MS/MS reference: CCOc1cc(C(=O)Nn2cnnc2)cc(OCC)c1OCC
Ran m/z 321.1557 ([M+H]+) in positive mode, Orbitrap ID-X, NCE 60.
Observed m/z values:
s (30-100%): 70.0395	140.0338
m (5-30%): 79.0537	107.0486	111.0297	125.0594	153.0175
